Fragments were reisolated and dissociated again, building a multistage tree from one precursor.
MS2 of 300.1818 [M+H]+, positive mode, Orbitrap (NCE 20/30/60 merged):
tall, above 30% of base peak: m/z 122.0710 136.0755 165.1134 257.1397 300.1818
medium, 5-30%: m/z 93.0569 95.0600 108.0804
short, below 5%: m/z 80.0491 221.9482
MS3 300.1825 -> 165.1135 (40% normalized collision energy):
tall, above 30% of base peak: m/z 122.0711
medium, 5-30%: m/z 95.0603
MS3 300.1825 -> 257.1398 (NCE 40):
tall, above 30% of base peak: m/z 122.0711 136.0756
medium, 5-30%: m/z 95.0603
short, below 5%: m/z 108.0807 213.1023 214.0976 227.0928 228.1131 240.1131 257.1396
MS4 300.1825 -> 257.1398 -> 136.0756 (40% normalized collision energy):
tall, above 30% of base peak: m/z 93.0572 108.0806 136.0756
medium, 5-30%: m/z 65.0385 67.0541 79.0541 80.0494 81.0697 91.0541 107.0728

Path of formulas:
C16H22N5O+ -(C8H9NO)-> C8H13N4+
C16H22N5O+ -(C2H5N)-> C14H17N4O+ -(C6H7N3)-> C8H10NO+
Formula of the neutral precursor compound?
C16H21N5O
In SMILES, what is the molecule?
c1(C)cc(C)c(CNc2ncnc3c2CN(C)CC3)c(=O)[nH]1
